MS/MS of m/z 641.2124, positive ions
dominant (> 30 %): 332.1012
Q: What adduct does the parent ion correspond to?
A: [2M+Na]+
Q: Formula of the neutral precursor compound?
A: C17H15N3O3
Q: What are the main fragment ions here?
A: 332.1012 C17H15N3NaO3+
Q: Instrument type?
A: Bruker timsTOF Pro 2
Q: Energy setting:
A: 40 eV
Q: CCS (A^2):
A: 251.9
